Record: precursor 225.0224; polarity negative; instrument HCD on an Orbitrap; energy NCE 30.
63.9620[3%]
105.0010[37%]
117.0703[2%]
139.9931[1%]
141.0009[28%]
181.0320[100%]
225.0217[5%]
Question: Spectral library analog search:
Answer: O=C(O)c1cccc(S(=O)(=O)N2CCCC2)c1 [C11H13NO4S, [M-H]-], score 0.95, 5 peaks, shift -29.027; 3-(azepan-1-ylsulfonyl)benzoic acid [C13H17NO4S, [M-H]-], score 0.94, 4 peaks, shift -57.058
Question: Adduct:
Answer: [M-H]-
Question: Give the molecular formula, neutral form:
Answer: C10H10O4S
Question: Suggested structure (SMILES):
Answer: O=C(O)c1ccc(S(=O)(=O)C2CC2)cc1
Question: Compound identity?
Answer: 4-(Cyclopropylsulfonyl)benzoic acid
